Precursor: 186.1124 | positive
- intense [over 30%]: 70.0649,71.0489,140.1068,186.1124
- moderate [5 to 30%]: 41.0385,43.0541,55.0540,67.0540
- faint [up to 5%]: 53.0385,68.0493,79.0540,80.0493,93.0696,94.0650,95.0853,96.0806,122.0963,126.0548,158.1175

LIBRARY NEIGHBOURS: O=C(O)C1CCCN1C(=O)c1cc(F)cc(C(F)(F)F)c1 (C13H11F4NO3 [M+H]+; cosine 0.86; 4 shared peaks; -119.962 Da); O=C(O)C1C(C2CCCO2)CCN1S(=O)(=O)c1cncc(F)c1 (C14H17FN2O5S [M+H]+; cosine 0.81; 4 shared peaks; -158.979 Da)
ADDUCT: [M+H]+
NEUTRAL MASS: 185.1052
FORMULA: C9H15NO3
DIAGNOSTIC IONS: 70.0649 = pyrrolinium (proline/pyrrolidine immonium)
SMILES: O=C(O)C1NCCC1C1CCCO1
INSTRUMENT: Orbitrap ID-X, MSn scans merged into one pseudo-MS2
COLLISION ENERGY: NCE 20/30/40/60 merged
